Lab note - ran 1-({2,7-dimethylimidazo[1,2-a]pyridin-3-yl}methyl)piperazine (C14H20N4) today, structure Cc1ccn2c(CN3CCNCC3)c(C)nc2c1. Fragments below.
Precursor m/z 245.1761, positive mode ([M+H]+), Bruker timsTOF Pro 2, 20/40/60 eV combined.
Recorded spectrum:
92.0498 72
99.0922 117 C5H11N2+
131.0607 39 C8H7N2+
132.0686 89 C8H8N2+
145.0767 26 C9H9N2+
146.0846 50 C9H10N2+
147.0925 711 C9H11N2+
159.0926 442 C10H11N2+
245.1771 999 C14H21N4+
